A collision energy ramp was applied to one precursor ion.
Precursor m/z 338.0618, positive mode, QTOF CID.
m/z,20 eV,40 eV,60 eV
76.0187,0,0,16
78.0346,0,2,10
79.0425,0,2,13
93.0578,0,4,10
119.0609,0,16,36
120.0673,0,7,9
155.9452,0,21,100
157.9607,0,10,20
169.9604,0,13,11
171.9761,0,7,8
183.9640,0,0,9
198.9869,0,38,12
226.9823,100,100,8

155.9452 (C5H3BrN+) becomes the base peak at high energy, while 226.9823 (C8H8BrN2O+) holds that role at low energy.
Adduct	[M+H]+
Fragments	226.9823 C8H8BrN2O+; 198.9869 C7H8BrN2+; 169.9604 C6H5BrN+; 157.9607 C5H5BrN+; 155.9452 C5H3BrN+; 119.0609 C7H7N2+
Formula	C13H16BrN5O
Name	5-bromo-2-(dimethylamino)-N-methyl-N-(1-methyl-1H-pyrazol-4-yl)pyridine-3-carboxamide
Smiles	CN(C)c1ncc(Br)cc1C(=O)N(C)c1cnn(C)c1
